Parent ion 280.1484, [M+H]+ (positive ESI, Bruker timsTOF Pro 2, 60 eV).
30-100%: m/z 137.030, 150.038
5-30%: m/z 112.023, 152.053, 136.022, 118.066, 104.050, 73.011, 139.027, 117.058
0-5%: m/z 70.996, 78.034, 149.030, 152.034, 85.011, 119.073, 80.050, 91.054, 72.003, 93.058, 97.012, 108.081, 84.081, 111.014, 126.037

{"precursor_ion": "C14H22N3OS+", "formula": "C14H21N3OS", "rdbe": "6", "smiles": "Cc1cnc(C(NC(=O)N(C)C2CCC2)C2CC2)s1"}
